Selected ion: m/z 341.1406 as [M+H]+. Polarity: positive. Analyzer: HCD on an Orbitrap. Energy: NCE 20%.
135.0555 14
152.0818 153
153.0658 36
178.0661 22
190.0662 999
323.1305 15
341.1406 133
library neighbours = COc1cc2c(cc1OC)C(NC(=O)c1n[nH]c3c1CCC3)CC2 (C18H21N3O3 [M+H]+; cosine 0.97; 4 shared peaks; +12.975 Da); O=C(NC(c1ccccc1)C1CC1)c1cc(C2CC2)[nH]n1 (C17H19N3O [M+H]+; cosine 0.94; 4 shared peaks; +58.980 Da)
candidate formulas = C18H17FN4O2 (-0.7 ppm), C18H25FOS2 (+0.7 ppm), C15H21ClF4N2 (+1.1 ppm), C10H21FN6O4S (+1.2 ppm), C15H18F2N4O3 (-4.0 ppm); 31 CHNOPSFCl formulas within 5 ppm
formula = C18H17FN4O2
precursor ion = C18H18FN4O2+
fragments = 190.0662 C11H9FNO+; 152.0818 C7H10N3O+
rdbe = 12
smiles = O=C(NCCc1coc(-c2ccc(F)cc2)n1)c1n[nH]c2c1CCC2
